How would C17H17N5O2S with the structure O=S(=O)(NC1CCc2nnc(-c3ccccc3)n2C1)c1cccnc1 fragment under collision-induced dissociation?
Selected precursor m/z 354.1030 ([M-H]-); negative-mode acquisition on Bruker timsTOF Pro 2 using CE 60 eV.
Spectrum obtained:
77.9653 7 "NO2S-", 78.0342 35 "C5H4N-", 78.9729 4 "HNO2S-", 79.9800 9 "H2NO2S-", 93.0452 100 "C5H5N2-", 94.0293 7, 115.0432 4, 141.9967 16 "C5H4NO2S-", 157.0075 66 "C5H5N2O2S-", 157.0644 6, 158.0720 41, 170.0725 8 "C10H8N3-", 184.0872 4
CCS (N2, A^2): 183.5
